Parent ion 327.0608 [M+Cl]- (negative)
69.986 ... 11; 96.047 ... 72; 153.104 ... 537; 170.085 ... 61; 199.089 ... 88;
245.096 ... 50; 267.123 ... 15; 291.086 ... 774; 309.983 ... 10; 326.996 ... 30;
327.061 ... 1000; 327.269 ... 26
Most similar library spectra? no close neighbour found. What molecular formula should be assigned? C11H20N2O3S2. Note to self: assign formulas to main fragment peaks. 291.086 C11H19N2O3S2-; 245.096 C10H17N2O3S-; 153.104 C8H13N2O-; 96.047 C5H6NO-. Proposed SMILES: CCS(=O)(=O)N1CCCC(C(=O)NC2CSC2)C1. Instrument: Bruker timsTOF Pro 2. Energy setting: stepped 20/40/60 eV. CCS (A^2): 171.6.
